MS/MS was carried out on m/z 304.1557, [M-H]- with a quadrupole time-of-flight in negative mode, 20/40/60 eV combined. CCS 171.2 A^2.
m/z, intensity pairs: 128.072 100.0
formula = C17H23NO4
smiles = CCC(CNC(=O)C1CCCCO1)(C(=O)O)c1ccccc1
